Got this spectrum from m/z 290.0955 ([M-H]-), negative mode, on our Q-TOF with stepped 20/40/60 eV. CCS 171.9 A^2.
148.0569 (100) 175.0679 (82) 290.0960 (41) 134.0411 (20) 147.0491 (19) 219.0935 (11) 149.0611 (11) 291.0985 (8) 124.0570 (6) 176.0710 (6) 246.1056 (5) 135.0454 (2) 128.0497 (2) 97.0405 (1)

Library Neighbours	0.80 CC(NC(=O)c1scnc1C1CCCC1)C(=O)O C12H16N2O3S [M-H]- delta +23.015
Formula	C14H14FN3O3
Precursor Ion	C14H13FN3O3-
Fragments	246.1056 C13H13FN3O-; 175.0679 C10H8FN2-
Neutral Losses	CO2 (carbon dioxide) to 246.1056
Smiles	Cc1cc(F)ccc1-n1ccc(C(=O)N(C)CC(=O)O)n1
